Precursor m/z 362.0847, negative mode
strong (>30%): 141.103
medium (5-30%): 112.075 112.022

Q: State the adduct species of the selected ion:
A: [M+HCOO]-
Q: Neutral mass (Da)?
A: 317.0868
Q: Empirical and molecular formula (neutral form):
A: C12H19N3O3S2
Q: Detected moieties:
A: amide; sulfonamide; piperidine; thiazole
Q: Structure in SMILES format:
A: c1(S(=O)(=O)N2CCC(NC(C)=O)CC2)sc(C)nc1C
Q: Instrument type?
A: Bruker timsTOF Pro 2
Q: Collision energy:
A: 40 eV
Q: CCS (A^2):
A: 175.7
